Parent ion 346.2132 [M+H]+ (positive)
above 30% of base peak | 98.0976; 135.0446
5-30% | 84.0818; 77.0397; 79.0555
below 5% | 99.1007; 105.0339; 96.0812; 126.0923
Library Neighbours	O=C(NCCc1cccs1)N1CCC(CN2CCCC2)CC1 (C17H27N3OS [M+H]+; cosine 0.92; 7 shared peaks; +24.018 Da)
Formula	C19H27N3O3
Groups	tertiary amine, urea, benzene ring, piperidine, pyrrolidine
Smiles	O=C(NCc1cccc2c1OCO2)N1CCC(CN2CCCC2)CC1
Name	N-[(1,3-dioxaindan-4-yl)methyl]-4-[(pyrrolidin-1-yl)methyl]piperidine-1-carboxamide
Instrument	Bruker timsTOF Pro 2
Collision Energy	60 eV
Ccs	174.6
